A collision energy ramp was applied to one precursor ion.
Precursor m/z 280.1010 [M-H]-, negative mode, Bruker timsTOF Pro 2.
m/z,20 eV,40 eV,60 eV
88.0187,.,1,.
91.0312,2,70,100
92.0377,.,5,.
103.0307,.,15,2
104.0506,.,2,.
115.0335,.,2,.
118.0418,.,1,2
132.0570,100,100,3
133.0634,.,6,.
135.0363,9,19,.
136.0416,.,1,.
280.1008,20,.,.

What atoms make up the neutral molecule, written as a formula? C15H12FN5
Identify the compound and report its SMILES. N#Cc1ccc(NCCc2nnc3ccccn23)c(F)c1
